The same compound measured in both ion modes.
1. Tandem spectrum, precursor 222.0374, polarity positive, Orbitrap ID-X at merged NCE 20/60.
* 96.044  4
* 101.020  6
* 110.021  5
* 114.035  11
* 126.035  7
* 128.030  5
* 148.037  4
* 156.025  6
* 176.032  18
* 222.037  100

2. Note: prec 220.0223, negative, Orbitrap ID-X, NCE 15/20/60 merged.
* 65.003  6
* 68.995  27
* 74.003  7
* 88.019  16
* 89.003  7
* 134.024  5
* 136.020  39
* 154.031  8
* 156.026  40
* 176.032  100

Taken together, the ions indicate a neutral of 221.0301 from 222.0374 as [M+H]+; 221.0296 from 220.0223 as [M-H]-.
FORMULA	C8H6F3NO3
FRAGMENTS	from the [M+H]+ precursor, 176.032 C7H5F3NO+, 156.025 C7H4F2NO+, 148.037 C6H5F3N+, 128.030 C6H4F2N+, 96.044 C5H6NO+
SMILES	FC(F)(F)Cn1cccc(C(=O)O)c1=O
NAME	2-Oxo-1-(2,2,2-trifluoroethyl)-1,2-dihydropyridine-3-carboxylic acid
